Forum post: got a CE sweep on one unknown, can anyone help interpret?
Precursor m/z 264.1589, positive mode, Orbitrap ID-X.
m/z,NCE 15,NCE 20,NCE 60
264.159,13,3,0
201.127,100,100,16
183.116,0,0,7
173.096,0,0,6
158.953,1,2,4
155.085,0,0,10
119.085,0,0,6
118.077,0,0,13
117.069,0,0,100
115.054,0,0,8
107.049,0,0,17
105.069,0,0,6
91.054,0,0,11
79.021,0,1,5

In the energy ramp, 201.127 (C14H17O+) starts as the base peak and 117.069 (C9H9+) ends as it.
- Note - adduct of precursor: [M+NH4]+
- Major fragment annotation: 201.127 C14H17O+; 118.077 C9H10+; 117.069 C9H9+; 107.049 C7H7O+; 91.054 C7H7+
- Formula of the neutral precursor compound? C15H18O3
- Substance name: Loxoprofen
- Propose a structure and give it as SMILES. CC(C(=O)O)c1ccc(CC2CCCC2=O)cc1
